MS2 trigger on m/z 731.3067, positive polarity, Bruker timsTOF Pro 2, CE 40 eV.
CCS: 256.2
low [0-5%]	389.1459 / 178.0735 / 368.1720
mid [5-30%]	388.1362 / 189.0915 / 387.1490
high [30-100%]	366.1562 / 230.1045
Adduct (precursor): [2M+H]+
neutral_monoisotopic_mass: 365.1488
Formula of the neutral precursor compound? C19H19N5O3
Major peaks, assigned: 366.1562 C19H20N5O3+; 230.1045 C11H12N5O+; 189.0915 C12H13O2+
DBE: 13
Annotated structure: c1cc2c(cc1C1CCCN1C(=O)c1nc3nccc(C)n3n1)OCCO2
What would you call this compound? 2-(2,3-dihydro-1,4-benzodioxin-6-yl)-1-{7-methyl-[1,2,4]triazolo[1,5-a]pyrimidine-2-carbonyl}pyrrolidine
